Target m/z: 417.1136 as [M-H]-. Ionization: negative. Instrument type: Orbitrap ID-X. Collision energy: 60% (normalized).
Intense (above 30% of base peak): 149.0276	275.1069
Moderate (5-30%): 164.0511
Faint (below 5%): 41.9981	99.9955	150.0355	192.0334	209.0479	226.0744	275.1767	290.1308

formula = C20H20ClFN4O3
rdbe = 12
name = N-[1-(4-chloro-1H-pyrrole-2-carbonyl)piperidin-4-yl]-7-fluoro-4-methoxy-1H-indole-2-carboxamide
smiles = COc1ccc(F)c2[nH]c(C(=O)NC3CCN(C(=O)c4cc(Cl)c[nH]4)CC3)cc12
